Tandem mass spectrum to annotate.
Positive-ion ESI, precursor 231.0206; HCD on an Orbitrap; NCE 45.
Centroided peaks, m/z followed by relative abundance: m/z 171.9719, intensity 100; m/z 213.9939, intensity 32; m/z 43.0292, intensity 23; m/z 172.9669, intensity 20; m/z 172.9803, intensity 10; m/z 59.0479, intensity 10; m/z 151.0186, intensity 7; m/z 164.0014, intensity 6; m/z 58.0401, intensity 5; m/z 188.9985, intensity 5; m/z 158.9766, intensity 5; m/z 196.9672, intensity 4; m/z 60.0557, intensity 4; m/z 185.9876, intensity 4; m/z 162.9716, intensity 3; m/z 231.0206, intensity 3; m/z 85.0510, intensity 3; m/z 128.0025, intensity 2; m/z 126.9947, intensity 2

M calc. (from [M+H]+): 231.0206 - 1.0073 = 230.0133 Da
Candidates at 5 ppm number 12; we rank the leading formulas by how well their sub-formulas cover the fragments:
C8H8Cl2N4 +3.1 ppm, 88%
C5H9Cl2FN4O -1.8 ppm, 68%
C6H6F4N2OS -1.6 ppm, 54%
C5H11ClN2O4S +2.3 ppm, 29%
Formula C8H8Cl2N4 matches the most product ion signal (+3.1 ppm, 6 rings plus double bonds).
Breaking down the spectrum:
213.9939 C8H6Cl2N3+, loss of ammonia (H3N)
196.9672 C8H3Cl2N2+, loss of H6N2
172.9803 C7H5Cl2N+, loss of CH4N3
171.9719 C7H4Cl2N+, loss of CH5N3
60.0557 CH6N3+, loss of C7H3Cl2N
59.0479 CH5N3+, loss of C7H4Cl2N
58.0401 CH4N3+, loss of C7H5Cl2N
43.0292 CH3N2+, loss of C7H6Cl2N2
Output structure NC(N)=NN=Cc1cccc(Cl)c1Cl, formula C8H8Cl2N4.
